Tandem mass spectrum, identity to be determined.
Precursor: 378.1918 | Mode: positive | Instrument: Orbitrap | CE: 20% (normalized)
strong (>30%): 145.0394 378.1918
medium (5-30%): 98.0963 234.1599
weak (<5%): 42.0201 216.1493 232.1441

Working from [M+H]+: M = 378.1918 - 1.0073 = 377.1845 Da.
How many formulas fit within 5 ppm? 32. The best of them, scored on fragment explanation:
C16H24ClN9 +0.5 ppm, 21%
C16H23F4N5O +1.7 ppm, 21%
C21H23N5O2 -1.7 ppm, 98%
C19H22F3N5 +4.8 ppm, 21%
C18H24FN5O3 -4.8 ppm, 98%
Result: C21H23N5O2 (-1.7 ppm, RDBE 13). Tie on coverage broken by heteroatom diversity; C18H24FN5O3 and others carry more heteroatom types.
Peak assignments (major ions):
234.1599 C13H20N3O+, loss of C8H4N2O
216.1493 C13H18N3+, loss of C8H6N2O2
145.0394 C8H5N2O+, loss of C13H19N3O
98.0963 C6H12N+, loss of C15H12N4O2
Substructures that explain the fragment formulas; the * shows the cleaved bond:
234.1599 *N1CCC(Cn2nc3c(cc2=O)CCC3)CC1
145.0394 *C(=O)c1ccc2nc[nH]c2c1
98.0963 *CC1CCN(*)CC1
Spectrum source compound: O=C(c1ccc2nc[nH]c2c1)N1CCC(Cn2nc3c(cc2=O)CCC3)CC1, C21H23N5O2.
